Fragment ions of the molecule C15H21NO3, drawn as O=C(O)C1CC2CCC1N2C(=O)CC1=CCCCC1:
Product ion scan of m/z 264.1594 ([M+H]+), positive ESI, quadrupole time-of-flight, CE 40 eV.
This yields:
mass = 67.055; rel_int = 2
mass = 77.039; rel_int = 16
mass = 79.055; rel_int = 42
mass = 80.051; rel_int = 28
mass = 81.070; rel_int = 30
mass = 93.070; rel_int = 6
mass = 95.086; rel_int = 60
mass = 96.081; rel_int = 6
mass = 97.066; rel_int = 2
mass = 107.050; rel_int = 4
mass = 122.061; rel_int = 9
mass = 123.081; rel_int = 4
mass = 124.076; rel_int = 100
mass = 142.087; rel_int = 43
Collision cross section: 160.2
